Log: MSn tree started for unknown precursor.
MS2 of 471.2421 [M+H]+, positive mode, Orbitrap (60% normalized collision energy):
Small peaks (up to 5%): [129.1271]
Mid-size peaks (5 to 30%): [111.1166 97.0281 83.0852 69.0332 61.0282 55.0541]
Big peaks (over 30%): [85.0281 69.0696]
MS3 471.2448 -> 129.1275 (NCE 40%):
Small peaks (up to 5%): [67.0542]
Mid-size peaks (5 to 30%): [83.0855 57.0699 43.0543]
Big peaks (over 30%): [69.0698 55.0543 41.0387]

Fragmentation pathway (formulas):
C20H39O12+ -(C12H22O11)-> C8H17O+
1. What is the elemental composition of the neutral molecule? C20H38O12
2. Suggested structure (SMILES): CC(C)CCC(O)CCOC1OC(CO)C(O)C(O)C1OC1OC(CO)C(O)C(O)C1O
